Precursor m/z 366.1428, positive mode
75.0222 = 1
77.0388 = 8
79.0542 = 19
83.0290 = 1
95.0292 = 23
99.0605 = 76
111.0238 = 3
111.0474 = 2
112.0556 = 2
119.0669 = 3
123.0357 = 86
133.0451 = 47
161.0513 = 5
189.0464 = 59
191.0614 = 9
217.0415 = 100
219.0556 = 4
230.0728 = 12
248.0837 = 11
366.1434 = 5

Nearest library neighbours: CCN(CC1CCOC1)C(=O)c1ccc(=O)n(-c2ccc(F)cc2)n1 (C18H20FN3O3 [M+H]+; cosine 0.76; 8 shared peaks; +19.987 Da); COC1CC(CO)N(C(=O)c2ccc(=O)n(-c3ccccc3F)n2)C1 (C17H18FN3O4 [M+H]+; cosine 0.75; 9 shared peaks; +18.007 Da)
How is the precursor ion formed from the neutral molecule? [M+H]+
Candidate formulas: C18H18F3N3O2 (+1.1 ppm), C16H15N9O2 (+1.8 ppm), C13H19N9O2S (-7.4 ppm), C15H22F3N3O2S (-8.1 ppm), C8H22F3N9S2 (-10.0 ppm); 88 CHNOPSFCl formulas within 10 ppm
Determine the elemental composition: C18H18F3N3O2
Motif-indicating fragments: 77.0388 = phenyl
Can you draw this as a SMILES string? CN(C(=O)c1ccc(=O)n(-c2ccccc2F)n1)C1CCC(F)(F)CC1
Which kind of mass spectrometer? Bruker timsTOF Pro 2
Collision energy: 40 eV
CCS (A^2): 186.0
